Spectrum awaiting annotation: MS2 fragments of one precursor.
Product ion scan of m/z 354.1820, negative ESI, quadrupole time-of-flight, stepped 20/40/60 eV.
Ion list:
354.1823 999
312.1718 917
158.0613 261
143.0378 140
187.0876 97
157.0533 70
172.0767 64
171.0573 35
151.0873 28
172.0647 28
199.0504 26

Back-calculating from [M-H]-, 354.1820 + 1.0073 yields a neutral mass of 355.1893 Da.
Of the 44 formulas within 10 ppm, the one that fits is C20H25N3O3 (-0.9 ppm, RDBE 10).
Top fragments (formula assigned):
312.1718 C18H22N3O2-, loss of ketene (C2H2O)
187.0876 C11H11N2O-, loss of C9H13NO2
172.0767 C11H10NO-, loss of C9H14N2O2
171.0573 C10H7N2O-, loss of C10H17NO2
158.0613 C10H8NO-, loss of C10H16N2O2
157.0533 C10H7NO-, loss of C10H17N2O2
143.0378 C9H5NO-, loss of C11H19N2O2
Possible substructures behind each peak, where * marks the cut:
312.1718 *NC(C(=O)NCc1cc(OC)nc2ccccc12)C1CCCC1
187.0876 *NCc1cc(OC)nc2ccccc12
172.0767 *Cc1cc(OC)nc2ccccc12
171.0573 *NCc1cc(O*)nc2ccccc12
Compound: COc1cc(CNC(=O)C(NC(C)=O)C2CCCC2)c2ccccc2n1; Formula: C20H25N3O3
